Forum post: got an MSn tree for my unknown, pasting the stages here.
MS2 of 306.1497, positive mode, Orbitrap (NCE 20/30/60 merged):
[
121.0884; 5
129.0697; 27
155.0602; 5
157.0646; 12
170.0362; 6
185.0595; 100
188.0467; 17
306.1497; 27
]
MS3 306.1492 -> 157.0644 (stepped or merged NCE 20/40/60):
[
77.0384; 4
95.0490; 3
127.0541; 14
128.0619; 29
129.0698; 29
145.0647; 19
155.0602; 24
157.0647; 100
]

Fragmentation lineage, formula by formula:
C20H20NO2+ -(C9H11NO)-> C11H9O+
ADDUCT: [M+H]+
FORMULA: C20H19NO2
SMILES: COc1c(C(=O)Nc2ccc(C)cc2C)ccc2ccccc12
